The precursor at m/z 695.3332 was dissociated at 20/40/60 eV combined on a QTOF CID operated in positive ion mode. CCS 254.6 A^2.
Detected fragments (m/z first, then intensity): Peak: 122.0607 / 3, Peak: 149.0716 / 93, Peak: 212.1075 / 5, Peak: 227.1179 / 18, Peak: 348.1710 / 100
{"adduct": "[2M+H]+", "neutral_mass": "347.1634", "formula": "C21H21N3O2", "fragments": "348.1710 C21H22N3O2+, 227.1179 C14H15N2O+, 212.1075 C14H14NO+, 149.0716 C8H9N2O+", "smiles": "COc1ccc2[nH]cc(C3=CCN(C(=O)c4ccc(C)nc4)CC3)c2c1"}
